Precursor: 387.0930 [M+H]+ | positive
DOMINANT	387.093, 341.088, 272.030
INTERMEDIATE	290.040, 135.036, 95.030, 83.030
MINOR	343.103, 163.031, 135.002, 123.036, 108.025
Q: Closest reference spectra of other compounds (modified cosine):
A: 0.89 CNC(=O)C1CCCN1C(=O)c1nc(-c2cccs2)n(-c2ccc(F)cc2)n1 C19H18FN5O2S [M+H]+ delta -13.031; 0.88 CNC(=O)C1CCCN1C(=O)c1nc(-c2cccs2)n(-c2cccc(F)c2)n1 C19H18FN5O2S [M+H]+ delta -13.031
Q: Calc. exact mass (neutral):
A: 386.0849
Q: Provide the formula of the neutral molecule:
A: C18H15FN4O3S
Q: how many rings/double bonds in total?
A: 13
Q: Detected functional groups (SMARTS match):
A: carboxylic acid; amide; benzene ring; pyrrolidine; thiophene; aryl fluoride
Q: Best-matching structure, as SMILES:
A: O=C(O)C1CCCN1C(=O)c1nc(-c2cccs2)n(-c2ccc(F)cc2)n1
Q: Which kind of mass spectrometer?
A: Bruker timsTOF Pro 2
Q: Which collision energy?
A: stepped 20/40/60 eV
Q: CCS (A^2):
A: 187.1
